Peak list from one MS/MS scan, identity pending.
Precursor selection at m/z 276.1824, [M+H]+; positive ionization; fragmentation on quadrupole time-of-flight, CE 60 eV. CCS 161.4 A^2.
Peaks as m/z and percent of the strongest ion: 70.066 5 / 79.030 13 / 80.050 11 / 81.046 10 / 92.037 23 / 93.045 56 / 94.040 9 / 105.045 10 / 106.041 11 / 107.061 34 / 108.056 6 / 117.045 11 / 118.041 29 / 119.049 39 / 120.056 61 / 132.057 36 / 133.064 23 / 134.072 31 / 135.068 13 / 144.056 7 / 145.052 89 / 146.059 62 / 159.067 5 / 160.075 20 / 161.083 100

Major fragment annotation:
161.083 C8H9N4+; 145.052 C7H5N4+; 120.056 C6H6N3+
To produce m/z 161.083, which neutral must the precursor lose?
C6H13NO
What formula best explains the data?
C14H21N5O
Degree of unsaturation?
7
What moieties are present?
tertiary amine; aniline nitrogen; nitrile; morpholine
Structure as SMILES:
CN(CCN1CCOC(C)(C)C1)c1nccnc1C#N
Identified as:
3-{[2-(2,2-dimethylmorpholin-4-yl)ethyl](methyl)amino}pyrazine-2-carbonitrile
